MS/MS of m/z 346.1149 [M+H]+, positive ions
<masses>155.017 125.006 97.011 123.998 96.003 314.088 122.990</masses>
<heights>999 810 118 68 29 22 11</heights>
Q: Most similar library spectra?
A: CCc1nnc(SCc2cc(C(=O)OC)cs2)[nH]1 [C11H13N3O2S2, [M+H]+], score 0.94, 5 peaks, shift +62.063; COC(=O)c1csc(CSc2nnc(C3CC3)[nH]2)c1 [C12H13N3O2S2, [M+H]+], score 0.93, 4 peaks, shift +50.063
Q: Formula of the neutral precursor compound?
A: C15H23NO4S2
Q: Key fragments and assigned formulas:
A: 155.017 C7H7O2S+; 125.006 C6H5OS+; 97.011 C5H5S+
Q: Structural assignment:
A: COCc1csc(C(=O)N2CCS(=O)(=O)CC2C(C)(C)C)c1
Q: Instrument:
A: Bruker timsTOF Pro 2
Q: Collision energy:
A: 40 eV
Q: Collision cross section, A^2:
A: 177.2
